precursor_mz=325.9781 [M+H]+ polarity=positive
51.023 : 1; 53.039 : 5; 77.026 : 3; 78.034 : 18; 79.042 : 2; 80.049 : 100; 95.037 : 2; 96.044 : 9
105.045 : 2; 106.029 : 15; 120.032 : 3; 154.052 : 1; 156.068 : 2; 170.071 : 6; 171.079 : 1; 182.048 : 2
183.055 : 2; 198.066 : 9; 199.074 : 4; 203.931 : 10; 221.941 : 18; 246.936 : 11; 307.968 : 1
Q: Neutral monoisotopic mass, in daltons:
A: 324.9712
Q: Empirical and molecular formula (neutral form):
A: C11H8IN3O
Q: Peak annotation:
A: 246.936 C6H4IN2O+; 203.931 C5H3IN+; 106.029 C6H4NO+; 80.049 C5H6N+; 78.034 C5H4N+
Q: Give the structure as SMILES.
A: O=C(Nc1ccc(I)cn1)c1cccnc1
Q: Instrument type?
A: Orbitrap ID-X
Q: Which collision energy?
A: NCE 60%
